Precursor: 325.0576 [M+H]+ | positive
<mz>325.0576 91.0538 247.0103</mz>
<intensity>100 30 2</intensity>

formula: C16H12N4S2
precursor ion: C16H13N4S2+
fragments: 91.0538 C7H7+
groups: benzene ring, thiazole
smiles: c1ccc(CNc2nc(-c3ccc4nsnc4c3)cs2)cc1
instrument: Orbitrap ID-X
collision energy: 20% (normalized)
